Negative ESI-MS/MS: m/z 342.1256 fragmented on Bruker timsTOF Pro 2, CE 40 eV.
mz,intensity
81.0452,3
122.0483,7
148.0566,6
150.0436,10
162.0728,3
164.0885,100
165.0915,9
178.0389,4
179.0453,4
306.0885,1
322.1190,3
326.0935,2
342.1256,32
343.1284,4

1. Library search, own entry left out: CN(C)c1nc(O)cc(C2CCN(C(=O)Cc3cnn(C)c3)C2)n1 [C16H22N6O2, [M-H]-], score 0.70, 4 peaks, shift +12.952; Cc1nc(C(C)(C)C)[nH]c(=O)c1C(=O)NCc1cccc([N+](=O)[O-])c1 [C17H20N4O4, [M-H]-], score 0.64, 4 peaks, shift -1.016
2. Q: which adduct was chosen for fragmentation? [M-H]-
3. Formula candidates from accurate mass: C11H26N3O5PS (-0.6 ppm), C18H18FN3O3 (-1.0 ppm), C12H26ClN3O4S (-1.1 ppm), C12H19FN7O2P (+2.0 ppm), C15H19F2N3O4 (-4.3 ppm); 60 CHNOPSFCl formulas within 10 ppm
4. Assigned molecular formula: C18H18FN3O3
5. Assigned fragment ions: 164.0885 C10H11FN-, 150.0436 C7H6N2O2-, 122.0483 C6H6N2O-
6. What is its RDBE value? 11
7. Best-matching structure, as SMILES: CC1(C)CN(C(=O)c2c[nH]c(=O)n(C3CC3)c2=O)c2cc(F)ccc21
